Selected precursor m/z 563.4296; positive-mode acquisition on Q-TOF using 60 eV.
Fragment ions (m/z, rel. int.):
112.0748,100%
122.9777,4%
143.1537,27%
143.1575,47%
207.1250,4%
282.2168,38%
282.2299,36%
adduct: [2M+H]+
formula: C15H27N3O2
fragments: 282.2168 C15H28N3O2+; 143.1537 C8H19N2+; 112.0748 C6H10NO+
smiles: CC(C)CN1CCN(C(=O)C2CC(C)CC(=O)N2)CC1
name: (4S,6S)-4-methyl-6-[4-(2-methylpropyl)piperazine-1-carbonyl]piperidin-2-one
